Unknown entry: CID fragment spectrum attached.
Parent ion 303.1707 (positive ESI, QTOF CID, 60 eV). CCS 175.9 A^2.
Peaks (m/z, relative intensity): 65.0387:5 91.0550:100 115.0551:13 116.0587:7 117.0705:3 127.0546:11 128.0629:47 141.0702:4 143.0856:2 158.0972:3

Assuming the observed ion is [M+H]+, M is 303.1707 - 1.0073 = 302.1634 Da.
10 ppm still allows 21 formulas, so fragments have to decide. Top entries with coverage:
C17H22N2O3 +1.3 ppm, 100%
C10H19FN8O2 +6.4 ppm, 88%
C15H19FN6 -6.9 ppm, 97%
best_formula=C17H22N2O3 ppm_error=+1.3 rdbe=8
So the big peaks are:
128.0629 C10H8+, loss of C7H15N2O3
127.0546 C10H7+, loss of C7H16N2O3
115.0551 C9H7+, loss of C8H16N2O3
91.0550 C7H7+, loss of C10H16N2O3
65.0387 C5H5+, loss of C12H18N2O3
Spectrum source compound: C12COCC1C2NC(=O)N1CCC(CO)(c2ccccc2)C1, C17H22N2O3.
